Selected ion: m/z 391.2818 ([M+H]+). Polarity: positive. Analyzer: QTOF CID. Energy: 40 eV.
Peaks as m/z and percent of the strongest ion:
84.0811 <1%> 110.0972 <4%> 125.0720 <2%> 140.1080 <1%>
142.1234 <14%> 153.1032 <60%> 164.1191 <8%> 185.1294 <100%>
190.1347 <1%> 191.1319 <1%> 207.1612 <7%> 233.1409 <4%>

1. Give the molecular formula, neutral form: C20H34N6O2
2. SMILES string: COCCN1CCC(NC(=O)N2CCN(c3nccc(C(C)C)n3)CC2)CC1
